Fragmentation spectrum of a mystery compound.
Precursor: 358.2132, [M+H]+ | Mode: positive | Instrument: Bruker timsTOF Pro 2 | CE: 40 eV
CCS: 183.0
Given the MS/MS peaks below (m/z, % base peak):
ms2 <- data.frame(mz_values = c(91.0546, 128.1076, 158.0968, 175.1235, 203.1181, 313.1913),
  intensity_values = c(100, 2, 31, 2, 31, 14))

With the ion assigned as [M+H]+, the free molecule has mass 358.2132 - 1.0073 = 357.2059.
Elemental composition C20H27N3O3 (+1.9 ppm, RDBE 9), picked from 41 formulas within 10 ppm.
Going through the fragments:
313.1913 C19H25N2O2+, loss of formamide (or NH3 + CO) (CH3NO)
203.1181 C12H15N2O+, loss of C8H13NO2
158.0968 C11H12N+, loss of C9H16N2O3
91.0546 C7H7+, loss of C13H21N3O3; benzyl/tropylium
The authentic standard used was (2S,5R)-1-benzyl-5-{5-oxa-8-azaspiro[2.6]nonane-8-carbonyl}pyrrolidine-2-carboxamide, C20H27N3O3, SMILES NC(=O)C1CCC(C(=O)N2CCOCC3(CC3)C2)N1Cc1ccccc1.
Heads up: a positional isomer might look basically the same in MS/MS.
